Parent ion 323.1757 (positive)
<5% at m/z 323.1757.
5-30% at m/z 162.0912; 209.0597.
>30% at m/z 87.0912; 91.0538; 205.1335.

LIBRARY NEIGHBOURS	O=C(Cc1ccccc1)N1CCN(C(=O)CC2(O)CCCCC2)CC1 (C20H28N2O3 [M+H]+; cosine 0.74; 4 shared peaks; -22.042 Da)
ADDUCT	[M+H]+
CANDIDATE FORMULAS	C20H22N2O2 (+0.9 ppm), C12H23F5N2O2 (+1.4 ppm), C10H20F2N8O2 (+2.2 ppm); 16 CHNOPSFCl formulas within 5 ppm
FORMULA	C20H22N2O2
FRAGMENTS	205.1335 C12H17N2O+, 91.0538 C7H7+, 87.0912 C4H11N2+
DIAGNOSTIC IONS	91.0538 = benzyl/tropylium
NAME	1,4-bis(phenylacetyl)piperazine
SMILES	O=C(Cc1ccccc1)N1CCN(C(=O)Cc2ccccc2)CC1
INSTRUMENT	Orbitrap ID-X
COLLISION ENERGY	NCE 30%
